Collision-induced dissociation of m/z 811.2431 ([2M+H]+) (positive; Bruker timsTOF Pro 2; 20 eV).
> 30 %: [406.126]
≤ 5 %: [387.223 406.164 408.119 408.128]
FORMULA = C19H23N3O3S2
